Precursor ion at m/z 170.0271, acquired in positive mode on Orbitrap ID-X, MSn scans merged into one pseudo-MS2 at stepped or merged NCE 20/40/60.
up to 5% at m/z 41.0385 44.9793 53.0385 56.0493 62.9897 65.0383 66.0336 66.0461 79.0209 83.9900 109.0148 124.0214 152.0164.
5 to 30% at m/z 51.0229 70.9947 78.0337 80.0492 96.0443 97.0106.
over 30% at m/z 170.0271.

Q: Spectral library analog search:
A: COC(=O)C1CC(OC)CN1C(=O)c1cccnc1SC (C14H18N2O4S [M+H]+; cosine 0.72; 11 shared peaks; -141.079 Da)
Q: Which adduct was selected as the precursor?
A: [M+H]+
Q: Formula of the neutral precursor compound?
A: C7H7NO2S
Q: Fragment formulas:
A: 124.0214 C6H6NS+, 83.9900 C3H2NS+
Q: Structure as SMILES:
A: O=C(O)c1nc2c(s1)CCC2
